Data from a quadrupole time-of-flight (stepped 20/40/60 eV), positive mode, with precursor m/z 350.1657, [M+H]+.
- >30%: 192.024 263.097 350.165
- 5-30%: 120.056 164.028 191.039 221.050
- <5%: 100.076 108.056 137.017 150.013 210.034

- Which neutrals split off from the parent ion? C4H9NO (morpholine) to 263.097
- Give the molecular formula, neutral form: C16H23N5O2S
- Output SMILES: c1(-c2nc(C(=O)NCC(C)CN3CCOCC3)cs2)cnn(C)c1
